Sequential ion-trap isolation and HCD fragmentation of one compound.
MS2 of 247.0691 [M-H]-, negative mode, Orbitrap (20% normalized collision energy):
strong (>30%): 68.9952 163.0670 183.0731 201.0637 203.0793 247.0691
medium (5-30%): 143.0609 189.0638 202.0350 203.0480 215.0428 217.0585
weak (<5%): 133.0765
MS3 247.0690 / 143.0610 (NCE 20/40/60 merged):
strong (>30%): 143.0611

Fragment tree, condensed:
C10H10F3N2O2-, minus CH3F3O2 gives C9H7N2-
- Chemical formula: C10H11F3N2O2
- Canonical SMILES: O=C(O)Cn1nc(C(F)(F)F)c2c1CCCC2
